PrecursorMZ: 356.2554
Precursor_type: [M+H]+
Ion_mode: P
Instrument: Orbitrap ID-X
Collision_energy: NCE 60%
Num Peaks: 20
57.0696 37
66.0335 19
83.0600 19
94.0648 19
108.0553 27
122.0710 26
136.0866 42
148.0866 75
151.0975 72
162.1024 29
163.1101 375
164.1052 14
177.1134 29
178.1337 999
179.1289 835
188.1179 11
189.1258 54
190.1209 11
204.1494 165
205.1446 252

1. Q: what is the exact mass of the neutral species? 355.2484
2. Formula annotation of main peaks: 205.1446 C11H17N4+; 204.1494 C12H18N3+; 179.1289 C9H15N4+; 178.1337 C10H16N3+; 163.1101 C9H13N3+
3. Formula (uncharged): C19H29N7
4. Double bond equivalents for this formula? 9
5. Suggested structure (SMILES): CCNc1cc(C)nc(N2CCN(c3ccc(C(C)(C)C)nn3)CC2)n1
6. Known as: 2-[4-(6-tert-butylpyridazin-3-yl)piperazin-1-yl]-N-ethyl-6-methylpyrimidin-4-amine
